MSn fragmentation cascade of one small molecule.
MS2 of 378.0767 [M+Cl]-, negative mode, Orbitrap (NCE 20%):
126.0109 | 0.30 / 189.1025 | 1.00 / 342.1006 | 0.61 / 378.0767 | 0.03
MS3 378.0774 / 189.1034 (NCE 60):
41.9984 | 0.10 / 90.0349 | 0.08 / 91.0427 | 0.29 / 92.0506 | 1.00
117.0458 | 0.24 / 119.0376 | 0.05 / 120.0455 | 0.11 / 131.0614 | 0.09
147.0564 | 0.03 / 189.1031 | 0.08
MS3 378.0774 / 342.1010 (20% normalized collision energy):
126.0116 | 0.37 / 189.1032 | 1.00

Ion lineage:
C18H18Cl2N3O2-, minus C7H5Cl2NO gives C11H13N2O-
C18H18Cl2N3O2-, minus ClH gives C18H17ClN3O2-
Q: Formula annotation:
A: C18H18ClN3O2
Q: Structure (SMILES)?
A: O=C(Nc1ccc(C(=O)N2CCCC2)cc1)Nc1cccc(Cl)c1
